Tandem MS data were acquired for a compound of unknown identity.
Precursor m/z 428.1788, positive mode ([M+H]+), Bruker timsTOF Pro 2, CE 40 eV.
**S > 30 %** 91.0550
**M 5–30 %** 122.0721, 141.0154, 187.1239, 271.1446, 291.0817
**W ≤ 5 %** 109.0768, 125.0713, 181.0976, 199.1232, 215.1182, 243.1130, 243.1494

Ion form [M+H]+; neutral M computed as 428.1788 - 1.0073 = 427.1715.
Mass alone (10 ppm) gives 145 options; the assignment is C23H23F2N3O3, error +1.8 ppm, RDBE 13.
The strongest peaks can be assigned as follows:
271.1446 C16H19N2O2+, loss of C7H5F2NO
199.1232 C13H15N2+, loss of C10H9F2NO3
181.0976 C9H13N2O2+, loss of C14H11F2NO
141.0154 C7H3F2O+, loss of C16H21N3O2
Structural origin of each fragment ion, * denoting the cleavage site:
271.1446 *C(C(=O)OCC)c1c(C)nn(Cc2ccccc2)c1C
199.1232 *C(*)c1c(C)nn(Cc2ccccc2)c1C
181.0976 *C(C(=O)OCC)c1c(C)nn(*)c1C
141.0154 *C(=O)c1ccc(F)cc1F
These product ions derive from CCOC(=O)C(NC(=O)c1ccc(F)cc1F)c1c(C)nn(Cc2ccccc2)c1C, molecular formula C23H23F2N3O3.
Exact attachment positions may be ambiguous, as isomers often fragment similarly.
